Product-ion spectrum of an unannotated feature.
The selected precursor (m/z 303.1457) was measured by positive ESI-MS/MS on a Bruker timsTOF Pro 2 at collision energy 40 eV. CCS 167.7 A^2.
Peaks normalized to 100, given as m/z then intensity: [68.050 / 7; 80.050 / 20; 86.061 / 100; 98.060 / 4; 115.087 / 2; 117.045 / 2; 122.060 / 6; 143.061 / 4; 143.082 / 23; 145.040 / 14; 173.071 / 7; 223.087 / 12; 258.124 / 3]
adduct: [M+H]+
neutral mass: 302.1379
precursor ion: C15H19N4O3+
fragments: 223.087 C14H11N2O+, 145.040 C8H5N2O+, 143.082 C6H11N2O2+, 86.061 C4H8NO+, 80.050 C5H6N+
formula: C15H18N4O3
rdbe: 9
groups: amide; alcohol; tertiary amine; nitrile; benzene ring; pyrrolidine
smiles: N#Cc1ccccc1NC(=O)CCN1CC(O)CC1C(N)=O
